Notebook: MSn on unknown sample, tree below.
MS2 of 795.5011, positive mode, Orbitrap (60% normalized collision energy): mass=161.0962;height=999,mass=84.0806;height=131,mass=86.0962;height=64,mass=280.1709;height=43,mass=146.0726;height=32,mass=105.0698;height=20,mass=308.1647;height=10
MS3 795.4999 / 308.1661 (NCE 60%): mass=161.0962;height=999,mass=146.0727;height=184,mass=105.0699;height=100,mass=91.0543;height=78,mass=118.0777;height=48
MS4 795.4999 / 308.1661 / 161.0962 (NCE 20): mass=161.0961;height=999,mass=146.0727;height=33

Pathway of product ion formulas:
C43H67N6O8+, minus C23H45N5O6 gives C20H22NO2+, minus C9H9NO gives C11H13O+
ADDUCT	[M+H]+
FORMULA	C43H66N6O8
SMILES	CCN(CC)CCCCC(NC(=O)C(CC(C)C)NC(=O)C(C)NC(=O)C(Cc1ccccc1)NC(=O)c1ccc(C(C)(C)C)cc1)C(=O)NC(CO)C(=O)OC
